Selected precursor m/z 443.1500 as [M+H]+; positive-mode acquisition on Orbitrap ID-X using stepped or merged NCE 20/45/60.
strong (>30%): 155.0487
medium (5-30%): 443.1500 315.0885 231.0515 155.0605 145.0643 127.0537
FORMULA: C28H18N4O2
GROUPS: ketone; benzene ring; pyrimidine
SMILES: c1cccc(-c2cc(=O)nc3n(-c4ccccc4)nc(C(=O)c4ccc5ccccc5c4)n23)c1
